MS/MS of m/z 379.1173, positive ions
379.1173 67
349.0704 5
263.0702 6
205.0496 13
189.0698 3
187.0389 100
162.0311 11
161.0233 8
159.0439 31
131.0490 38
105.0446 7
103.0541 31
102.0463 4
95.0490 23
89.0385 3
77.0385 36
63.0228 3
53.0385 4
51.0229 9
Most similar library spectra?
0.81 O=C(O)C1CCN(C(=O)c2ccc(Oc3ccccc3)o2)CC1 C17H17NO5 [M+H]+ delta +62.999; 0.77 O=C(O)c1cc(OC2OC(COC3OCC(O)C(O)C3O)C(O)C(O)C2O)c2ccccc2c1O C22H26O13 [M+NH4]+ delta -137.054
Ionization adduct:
[M+H]+
Formulas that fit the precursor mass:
C22H18O6 (-0.8 ppm), C16H19FN6S2 (+0.9 ppm), C17H27ClO3S2 (+2.7 ppm), C14H16FN8O2P (-4.7 ppm); 70 CHNOPSFCl formulas within 5 ppm
Which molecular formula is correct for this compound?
C22H18O6
Interpreted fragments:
263.0702 C17H11O3+, 187.0389 C11H7O3+, 162.0311 C9H6O3+, 161.0233 C9H5O3+, 159.0439 C10H7O2+, 95.0490 C6H7O+, 77.0385 C6H5+, 51.0229 C4H3+
Which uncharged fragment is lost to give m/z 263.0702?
C5H8O3
Can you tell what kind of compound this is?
Isoflavonoids
Deduced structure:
COc1cc2c(cc1-c1coc3c4c(ccc3c1=O)OC(C)(C)C=C4)OCO2
Which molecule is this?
Jamaicin
Source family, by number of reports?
Fabaceae
Instrument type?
Orbitrap ID-X, MSn scans merged into one pseudo-MS2
CE:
NCE 20/40/60 merged
